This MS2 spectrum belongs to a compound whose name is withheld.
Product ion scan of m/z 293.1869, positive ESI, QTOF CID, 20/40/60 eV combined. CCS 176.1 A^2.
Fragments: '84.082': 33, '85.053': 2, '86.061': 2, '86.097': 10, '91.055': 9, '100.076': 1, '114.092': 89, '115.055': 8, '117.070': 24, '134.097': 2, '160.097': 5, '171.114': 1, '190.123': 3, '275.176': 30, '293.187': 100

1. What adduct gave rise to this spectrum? [M+H]+
2. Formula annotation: C16H24N2O3
3. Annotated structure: C1(C(=O)NCC(O)Cc2ccccc2)CN(CC)CCO1
